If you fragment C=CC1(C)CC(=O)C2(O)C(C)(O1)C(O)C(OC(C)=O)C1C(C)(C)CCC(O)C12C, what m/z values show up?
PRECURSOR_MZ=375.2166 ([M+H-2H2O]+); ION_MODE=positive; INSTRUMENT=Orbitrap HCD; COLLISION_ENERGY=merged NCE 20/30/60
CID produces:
strong (>30%): 67.054 95.049 175.148 201.127 375.217
medium (5-30%): 65.038 91.054 105.070 107.085 119.085 133.101 191.143 203.143 269.190 297.186 315.195 357.205
